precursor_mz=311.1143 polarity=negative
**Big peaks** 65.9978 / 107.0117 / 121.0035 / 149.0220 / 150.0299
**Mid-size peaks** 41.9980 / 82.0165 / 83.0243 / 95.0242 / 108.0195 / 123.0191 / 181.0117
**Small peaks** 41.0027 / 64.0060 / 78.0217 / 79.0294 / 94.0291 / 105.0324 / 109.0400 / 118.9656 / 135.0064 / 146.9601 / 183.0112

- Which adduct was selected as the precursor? [M-H]-
- Monoisotopic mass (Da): 312.1222
- Neutral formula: C16H16N4O3
- Key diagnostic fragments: 41.9980 = cyanate
- Assigned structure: Cc1cccc(C)c1NC(=O)Cn1cnc2onc(C)c2c1=O
- Compound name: N-(2,6-DIMETHYLPHENYL)-2-{3-METHYL-4-OXO-4H,5H-[1,2]OXAZOLO[5,4-D]PYRIMIDIN-5-YL}ACETAMIDE
- Which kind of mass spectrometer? Orbitrap ID-X
- CE: NCE 60%
